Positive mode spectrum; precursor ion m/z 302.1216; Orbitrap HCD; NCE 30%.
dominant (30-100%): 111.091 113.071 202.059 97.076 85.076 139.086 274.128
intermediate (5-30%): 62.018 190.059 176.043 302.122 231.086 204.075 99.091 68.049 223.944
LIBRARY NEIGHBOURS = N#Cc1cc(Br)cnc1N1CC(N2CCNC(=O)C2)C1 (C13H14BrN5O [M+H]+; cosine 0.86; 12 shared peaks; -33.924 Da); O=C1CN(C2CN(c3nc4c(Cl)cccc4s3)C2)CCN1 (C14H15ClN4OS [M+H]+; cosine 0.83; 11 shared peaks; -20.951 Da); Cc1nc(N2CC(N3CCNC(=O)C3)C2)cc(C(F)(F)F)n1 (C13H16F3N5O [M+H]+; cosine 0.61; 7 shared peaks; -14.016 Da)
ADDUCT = [M+H]+
NEUTRAL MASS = 301.1150
FORMULA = C12H14F3N5O
FRAGMENTS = 202.059 C8H7F3N3+; 113.071 C5H9N2O+; 111.091 C6H11N2+; 97.076 C5H9N2+; 85.076 C4H9N2+
SMILES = O=C1CN(C2CN(c3nccc(C(F)(F)F)n3)C2)CCN1
